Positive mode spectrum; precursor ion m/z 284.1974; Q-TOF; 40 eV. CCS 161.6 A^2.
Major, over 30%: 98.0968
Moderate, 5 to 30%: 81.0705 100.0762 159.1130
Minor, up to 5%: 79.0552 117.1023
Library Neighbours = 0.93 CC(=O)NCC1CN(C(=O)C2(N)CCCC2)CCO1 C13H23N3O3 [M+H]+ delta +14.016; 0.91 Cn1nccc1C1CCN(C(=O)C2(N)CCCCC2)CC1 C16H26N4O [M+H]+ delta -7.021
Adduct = [M+H]+
Formula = C14H25N3O3
Groups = amide, primary amine, morpholine
Name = N-{[4-(1-aminocyclohexanecarbonyl)morpholin-2-yl]methyl}acetamide
Smiles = CC(=O)NCC1CN(C(=O)C2(N)CCCCC2)CCO1
